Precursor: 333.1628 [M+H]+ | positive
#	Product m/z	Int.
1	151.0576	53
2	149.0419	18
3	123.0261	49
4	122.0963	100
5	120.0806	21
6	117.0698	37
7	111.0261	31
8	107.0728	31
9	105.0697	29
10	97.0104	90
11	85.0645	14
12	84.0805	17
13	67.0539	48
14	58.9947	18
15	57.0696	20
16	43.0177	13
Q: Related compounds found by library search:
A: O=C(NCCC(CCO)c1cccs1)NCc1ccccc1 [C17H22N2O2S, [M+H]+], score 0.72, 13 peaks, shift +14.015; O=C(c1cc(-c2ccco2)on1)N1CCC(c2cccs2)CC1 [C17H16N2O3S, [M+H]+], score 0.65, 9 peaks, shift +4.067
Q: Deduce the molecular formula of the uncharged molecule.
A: C18H24N2O2S
Q: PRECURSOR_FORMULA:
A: C18H25N2O2S+
Q: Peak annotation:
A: 151.0576 C9H11S+, 122.0963 C8H12N+, 97.0104 C5H5S+
Q: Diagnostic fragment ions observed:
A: 57.0696 = butyl cation
Q: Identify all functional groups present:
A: alcohol, urea, benzene ring, thiophene
Q: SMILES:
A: Cc1ccc(NC(=O)NCCC(CCO)c2cccs2)cc1C
Q: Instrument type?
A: Orbitrap ID-X
Q: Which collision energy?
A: 60% (normalized)
